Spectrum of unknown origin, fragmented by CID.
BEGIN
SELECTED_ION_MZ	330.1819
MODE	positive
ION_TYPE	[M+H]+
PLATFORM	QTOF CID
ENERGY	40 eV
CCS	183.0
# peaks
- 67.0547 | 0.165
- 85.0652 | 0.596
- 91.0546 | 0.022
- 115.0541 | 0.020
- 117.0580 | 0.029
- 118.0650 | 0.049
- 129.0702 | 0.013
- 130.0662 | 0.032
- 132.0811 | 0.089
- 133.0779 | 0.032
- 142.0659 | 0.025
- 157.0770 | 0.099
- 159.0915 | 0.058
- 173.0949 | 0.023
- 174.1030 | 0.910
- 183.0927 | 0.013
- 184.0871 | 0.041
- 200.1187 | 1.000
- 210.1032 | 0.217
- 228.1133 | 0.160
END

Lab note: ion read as [M+H]+, so M = 330.1819 - 1.0073 = 329.1746 Da.
Candidates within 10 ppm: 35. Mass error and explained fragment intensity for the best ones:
C11H23N9OS 0.0 ppm, 86%
C9H25FN7O3P +1.7 ppm, 92%
C18H23N3O3 +2.1 ppm, 96%
C9H28N7O2PS -5.0 ppm, 87%
C11H20FN9O2 +6.8 ppm, 95%
Chosen: C18H23N3O3. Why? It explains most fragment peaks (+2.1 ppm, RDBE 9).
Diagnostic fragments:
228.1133 C13H14N3O+, loss of C5H10O2
210.1032 C13H12N3+, loss of C5H12O3
200.1187 C12H14N3+, loss of C6H10O3
184.0871 C11H10N3+, loss of C7H14O3
174.1030 C10H12N3+, loss of C8H12O3
159.0915 C10H11N2+, loss of C8H13NO3
157.0770 C10H9N2+, loss of C8H15NO3
85.0652 C5H9O+, loss of C13H15N3O2
67.0547 C5H7+, loss of C13H17N3O3
Substructure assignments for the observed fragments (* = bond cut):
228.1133 *C(C)C(=O)Nc1cc(-c2ccccc2C)n[nH]1
174.1030 *Nc1cc(-c2ccccc2C)n[nH]1
159.0915 *c1cc(-c2ccccc2C)n[nH]1
157.0770 *c1cc(-c2ccccc2C)n[nH]1
Structure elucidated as O(CC1CCCO1)C(C)C(=O)Nc1cc(-c2ccccc2C)n[nH]1; its formula is C18H23N3O3.
